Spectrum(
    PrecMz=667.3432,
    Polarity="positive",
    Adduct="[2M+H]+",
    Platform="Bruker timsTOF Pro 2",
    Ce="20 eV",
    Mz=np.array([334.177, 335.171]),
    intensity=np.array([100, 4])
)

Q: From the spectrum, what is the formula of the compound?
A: C17H23N3O4
Q: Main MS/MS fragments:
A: 334.177 C17H24N3O4+
